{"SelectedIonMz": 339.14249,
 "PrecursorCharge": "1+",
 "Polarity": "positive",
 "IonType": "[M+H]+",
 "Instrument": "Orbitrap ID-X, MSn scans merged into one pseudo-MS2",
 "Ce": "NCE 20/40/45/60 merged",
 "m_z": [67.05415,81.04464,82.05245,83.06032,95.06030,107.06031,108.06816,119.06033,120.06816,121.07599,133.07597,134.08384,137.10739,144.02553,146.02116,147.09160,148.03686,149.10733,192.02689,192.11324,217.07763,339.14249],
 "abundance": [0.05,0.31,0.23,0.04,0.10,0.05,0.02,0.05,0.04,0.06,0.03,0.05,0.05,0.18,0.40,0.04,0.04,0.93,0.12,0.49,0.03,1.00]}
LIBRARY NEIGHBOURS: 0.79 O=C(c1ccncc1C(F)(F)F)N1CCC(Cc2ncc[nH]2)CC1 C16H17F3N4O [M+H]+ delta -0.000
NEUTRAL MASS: 338.1354
CANDIDATE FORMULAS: C16H17F3N4O (-0.7 ppm), C9H14F4N10 (+3.9 ppm), C13H18F4N4O2 (-4.1 ppm); 29 CHNOPSFCl formulas within 5 ppm
FORMULA: C16H17F3N4O
FRAGMENTS: 192.11324 C10H14N3O+; 149.10733 C9H13N2+; 146.02116 C6H3F3N+; 137.10739 C8H13N2+; 121.07599 C7H9N2+; 95.06030 C5H7N2+; 82.05245 C4H6N2+; 81.04464 C4H5N2+
SMILES: O=C(c1ncccc1C(F)(F)F)N1CCC(Cc2ncc[nH]2)CC1
